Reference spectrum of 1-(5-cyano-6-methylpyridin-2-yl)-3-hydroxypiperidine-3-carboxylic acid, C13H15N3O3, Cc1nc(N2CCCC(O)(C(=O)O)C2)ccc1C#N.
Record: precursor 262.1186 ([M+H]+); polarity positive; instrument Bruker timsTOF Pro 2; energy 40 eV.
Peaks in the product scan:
117.045 37 C7H5N2+
146.072 100 C8H8N3+
157.068 10
158.072 15 C9H8N3+
160.088 18 C9H10N3+
170.072 7 C10H8N3+
171.079 7
172.088 96 C10H10N3+
198.067 9 C11H8N3O+
198.104 20 C12H12N3+
200.118 23 C12H14N3+
216.114 20 C12H14N3O+
CCS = 157.8
